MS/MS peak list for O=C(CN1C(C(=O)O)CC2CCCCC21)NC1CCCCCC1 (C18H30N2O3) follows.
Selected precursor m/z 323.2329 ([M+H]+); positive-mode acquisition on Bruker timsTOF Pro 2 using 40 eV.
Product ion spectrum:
* 81.070[0.03] C6H9+
* 88.040[0.06] C3H6NO2+
* 95.086[0.04] C7H11+
* 101.071[0.06] C4H9N2O+
* 109.102[0.10] C8H13+
* 136.113[0.26] C9H14N+
* 138.129[0.03] C9H16N+
* 154.123[0.09] C9H16NO+
* 181.134[0.05] C10H17N2O+
* 182.118[1.00] C10H16NO2+
* 197.166[0.09] C11H21N2O+
* 277.228[0.43] C17H29N2O+
Ion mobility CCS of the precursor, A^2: 184.9
